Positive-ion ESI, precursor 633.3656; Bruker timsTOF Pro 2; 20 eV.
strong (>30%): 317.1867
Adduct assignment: [2M+H]+
Give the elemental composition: C18H24N2O3
Assign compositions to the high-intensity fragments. 317.1867 C18H25N2O3+
